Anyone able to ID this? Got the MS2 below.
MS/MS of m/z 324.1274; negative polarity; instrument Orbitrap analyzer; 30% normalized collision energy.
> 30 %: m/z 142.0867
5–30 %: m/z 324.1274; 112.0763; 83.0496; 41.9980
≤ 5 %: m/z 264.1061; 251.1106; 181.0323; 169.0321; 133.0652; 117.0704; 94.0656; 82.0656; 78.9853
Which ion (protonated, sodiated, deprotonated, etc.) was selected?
[M-H]-
Give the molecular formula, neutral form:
C16H23NO4S
Identify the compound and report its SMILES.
Cc1ccc(CNC(=O)C2(C(C)C)COC2)cc1S(C)(=O)=O
